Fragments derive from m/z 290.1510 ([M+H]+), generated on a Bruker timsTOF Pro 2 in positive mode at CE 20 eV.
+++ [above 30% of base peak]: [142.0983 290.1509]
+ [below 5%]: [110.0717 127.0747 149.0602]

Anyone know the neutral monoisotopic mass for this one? 289.1426
Formulas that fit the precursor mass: C12H20FN3O4 (-0.2 ppm), C7H21ClFN7O2 (+2.7 ppm), C15H19N3O3 (+3.7 ppm), C9H21F2N3O5 (-4.2 ppm), C15H19F4N (-5.7 ppm); 21 CHNOPSFCl formulas within 10 ppm
Suggest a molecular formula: C15H19N3O3
Main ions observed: 149.0602 C9H9O2+; 142.0983 C6H12N3O+
What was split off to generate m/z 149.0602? C6H11N3O
Q: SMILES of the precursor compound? CCc1ccc(C(=O)Nc2c(C)nn(C)c2OC)c(O)c1
